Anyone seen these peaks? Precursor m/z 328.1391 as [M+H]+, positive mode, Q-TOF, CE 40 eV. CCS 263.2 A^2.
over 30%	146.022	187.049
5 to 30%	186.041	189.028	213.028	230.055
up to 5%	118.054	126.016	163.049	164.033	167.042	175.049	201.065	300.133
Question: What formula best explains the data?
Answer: C14H16F3N5O
Question: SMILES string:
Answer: CC(C)(C)CNC(=O)c1cn(-c2ccc(C(F)(F)F)cn2)nn1
